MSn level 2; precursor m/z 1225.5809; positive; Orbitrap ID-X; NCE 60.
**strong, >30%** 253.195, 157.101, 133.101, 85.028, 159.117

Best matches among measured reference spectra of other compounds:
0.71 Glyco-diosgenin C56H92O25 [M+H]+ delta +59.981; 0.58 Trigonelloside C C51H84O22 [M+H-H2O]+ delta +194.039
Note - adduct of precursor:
[M+H]+
Anyone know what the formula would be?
C57H92O28
Major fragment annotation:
85.028 C4H5O2+
Natural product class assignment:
Terpenoids > Steroids
Assigned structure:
CC1OC(OC2C(CO)OC(OC3CCC4(C)C(=CCC5C4CCC4(C)C5CC5OC6(CCC(C)(COC7OC(CO)C(O)C(O)C7O)O6)C(C)C54)C3)C(OC3OC(CO)C(O)C(OC4OC(CO)C(O)C(O)C4O)C3O)C2O)C(O)C(O)C1O
